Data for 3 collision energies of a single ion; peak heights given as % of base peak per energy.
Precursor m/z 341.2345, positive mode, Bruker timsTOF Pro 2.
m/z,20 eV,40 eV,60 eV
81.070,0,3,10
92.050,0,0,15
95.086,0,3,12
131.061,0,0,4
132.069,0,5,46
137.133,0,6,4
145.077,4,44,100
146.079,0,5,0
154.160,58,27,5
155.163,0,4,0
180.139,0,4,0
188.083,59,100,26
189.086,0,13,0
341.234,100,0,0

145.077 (C9H9N2+) becomes the base peak at high energy, while 341.234 (C20H29N4O+) holds that role at low energy.
State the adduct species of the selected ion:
[M+H]+
Formula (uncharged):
C20H28N4O
Proposed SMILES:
CC1(C)CC2CC(C)(CN2C(=O)NCCc2nc3ccccc3[nH]2)C1
